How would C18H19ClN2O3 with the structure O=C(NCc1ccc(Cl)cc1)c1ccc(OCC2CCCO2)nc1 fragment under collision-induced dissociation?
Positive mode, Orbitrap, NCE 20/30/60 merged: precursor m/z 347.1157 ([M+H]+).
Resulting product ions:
85.0644 [100] = C5H9O+; 263.0581 [68] = C13H12ClN2O2+; 43.0176 [41] = C2H3O+; 347.1150 [39] = C18H20ClN2O3+; 125.0148 [39] = C7H6Cl+; 67.0538 [23] = C5H7+; 57.0695 [14] = C4H9+; 124.0388 [11] = C6H6NO2+; 140.0257 [4] = C7H7ClN+; 55.0539 [3] = C4H7+; 96.0439 [2] = C5H6NO+; 41.0384 [2] = C3H5+; 229.0543 [2]
